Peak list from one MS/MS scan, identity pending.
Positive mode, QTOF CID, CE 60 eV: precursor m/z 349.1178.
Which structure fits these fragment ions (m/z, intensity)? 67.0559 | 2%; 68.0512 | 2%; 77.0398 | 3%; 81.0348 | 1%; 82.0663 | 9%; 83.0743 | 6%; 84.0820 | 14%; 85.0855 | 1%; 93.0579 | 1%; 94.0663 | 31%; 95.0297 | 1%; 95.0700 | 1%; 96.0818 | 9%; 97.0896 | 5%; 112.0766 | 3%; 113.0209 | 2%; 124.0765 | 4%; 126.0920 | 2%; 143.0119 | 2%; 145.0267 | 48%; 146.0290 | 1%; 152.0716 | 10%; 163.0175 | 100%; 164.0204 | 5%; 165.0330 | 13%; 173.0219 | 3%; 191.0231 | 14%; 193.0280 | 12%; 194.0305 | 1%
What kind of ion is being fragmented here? [M+H]+
What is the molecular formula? C15H16F4N2O3
Give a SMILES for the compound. NC(=O)C1CCCN(C(=O)COc2ccc(F)c(C(F)(F)F)c2)C1
